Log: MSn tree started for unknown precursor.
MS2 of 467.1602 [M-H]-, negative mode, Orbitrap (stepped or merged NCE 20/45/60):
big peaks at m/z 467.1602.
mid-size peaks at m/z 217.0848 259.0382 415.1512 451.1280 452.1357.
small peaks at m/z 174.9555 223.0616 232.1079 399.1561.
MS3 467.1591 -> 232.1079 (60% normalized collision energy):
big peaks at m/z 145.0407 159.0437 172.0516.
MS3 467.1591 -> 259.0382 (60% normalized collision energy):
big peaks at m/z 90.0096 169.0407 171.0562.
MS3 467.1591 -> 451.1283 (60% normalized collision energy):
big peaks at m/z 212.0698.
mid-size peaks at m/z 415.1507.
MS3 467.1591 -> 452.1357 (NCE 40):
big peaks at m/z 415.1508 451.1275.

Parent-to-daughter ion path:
C23H24ClN6O3- -(CH4)-> C22H20ClN6O3-
C23H24ClN6O3- -(CH3)-> C22H21ClN6O3-
{"formula": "C23H25ClN6O3", "smiles": "CNC(=O)c1ccccc1Nc1nc(Nc2ccc(N3CCOCC3)cc2OC)ncc1Cl"}
